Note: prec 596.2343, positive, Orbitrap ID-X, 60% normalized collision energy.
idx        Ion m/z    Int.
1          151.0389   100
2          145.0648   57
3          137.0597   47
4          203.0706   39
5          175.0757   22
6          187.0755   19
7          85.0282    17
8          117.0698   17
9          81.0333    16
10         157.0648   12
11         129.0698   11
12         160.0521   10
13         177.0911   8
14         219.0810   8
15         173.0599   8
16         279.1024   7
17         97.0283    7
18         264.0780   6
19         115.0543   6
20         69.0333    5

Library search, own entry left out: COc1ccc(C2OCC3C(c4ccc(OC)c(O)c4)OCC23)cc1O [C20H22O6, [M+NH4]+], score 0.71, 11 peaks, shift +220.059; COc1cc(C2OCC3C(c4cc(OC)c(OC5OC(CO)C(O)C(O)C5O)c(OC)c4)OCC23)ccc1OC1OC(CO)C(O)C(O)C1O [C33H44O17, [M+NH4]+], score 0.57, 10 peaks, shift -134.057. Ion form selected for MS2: [M+NH4]+. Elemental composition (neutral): C28H34O13. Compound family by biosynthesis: Shikimates and Phenylpropanoids; Lignans; Furofuranoid lignans. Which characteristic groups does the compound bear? ester, phenol, alcohol, methoxy, glycoside, benzene ring. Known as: 8-Hydroxypinoresinol-acetat. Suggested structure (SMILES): COc1cc(C2OCC3(OC(C)=O)C(c4ccc(OC5OC(CO)C(O)C(O)C5O)c(OC)c4)OCC23)ccc1O. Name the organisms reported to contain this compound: Olea europaea.
